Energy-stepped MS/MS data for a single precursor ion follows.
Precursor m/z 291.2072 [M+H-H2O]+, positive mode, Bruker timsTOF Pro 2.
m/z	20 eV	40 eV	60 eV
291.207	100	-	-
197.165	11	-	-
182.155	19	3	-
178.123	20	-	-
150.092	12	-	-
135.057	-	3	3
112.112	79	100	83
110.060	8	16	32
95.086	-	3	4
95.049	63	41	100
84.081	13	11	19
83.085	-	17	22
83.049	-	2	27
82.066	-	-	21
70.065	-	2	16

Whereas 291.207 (C17H27N2O2+) is the most intense fragment under gentle conditions, 95.049 (C6H7O+) prevails under harsh ones.
{"formula": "C17H28N2O3", "smiles": "CCC1CN(C(=O)C(C)C)CCC1NCc1ccc(CO)o1"}
